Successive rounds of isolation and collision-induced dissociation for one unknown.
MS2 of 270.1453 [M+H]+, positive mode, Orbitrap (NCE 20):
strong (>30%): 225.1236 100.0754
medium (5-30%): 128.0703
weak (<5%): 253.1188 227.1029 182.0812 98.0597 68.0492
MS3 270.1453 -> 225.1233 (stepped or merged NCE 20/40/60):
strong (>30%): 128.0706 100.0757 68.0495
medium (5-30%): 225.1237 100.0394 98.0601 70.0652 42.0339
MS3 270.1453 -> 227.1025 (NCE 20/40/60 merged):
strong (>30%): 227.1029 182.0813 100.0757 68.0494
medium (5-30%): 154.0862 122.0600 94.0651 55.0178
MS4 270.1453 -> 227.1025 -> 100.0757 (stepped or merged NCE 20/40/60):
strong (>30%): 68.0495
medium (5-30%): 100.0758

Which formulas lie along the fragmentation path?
C12H20N3O4+ -(CH3NO)-> C11H17N2O3+
C12H20N3O4+ -(C2H5N)-> C10H15N2O4+ -(C5H5NO3)-> C5H10NO+
FORMULA: C12H19N3O4
SMILES: COC1CC(C(N)=O)N(C(=O)C2CC(=O)N(C)C2)C1
